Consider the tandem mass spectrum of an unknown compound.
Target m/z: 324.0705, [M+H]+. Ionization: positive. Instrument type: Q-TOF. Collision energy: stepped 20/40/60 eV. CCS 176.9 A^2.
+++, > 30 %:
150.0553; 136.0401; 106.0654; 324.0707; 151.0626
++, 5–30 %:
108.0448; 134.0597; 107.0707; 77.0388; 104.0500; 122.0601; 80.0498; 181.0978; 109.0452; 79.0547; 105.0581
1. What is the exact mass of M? 323.0628
2. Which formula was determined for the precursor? C15H15FNO4S+
3. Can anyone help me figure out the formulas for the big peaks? 150.0553 C8H8NO2+; 108.0448 C6H6NO+; 106.0654 C7H8N+
4. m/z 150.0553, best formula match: C8H8NO2+
5. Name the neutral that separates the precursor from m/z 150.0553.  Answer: C7H7FO2S
6. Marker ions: 77.0388 = phenyl
7. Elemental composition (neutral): C15H14FNO4S
8. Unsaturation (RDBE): 9
9. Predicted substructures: carboxylic acid, aniline nitrogen, sulfonamide, benzene ring, aryl fluoride
10. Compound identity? 4-(5-fluoro-2-methylbenzenesulfonamido)-3-methylbenzoic acid
11. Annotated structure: O=C(O)c1ccc(NS(=O)(=O)c2cc(F)ccc2C)c(C)c1
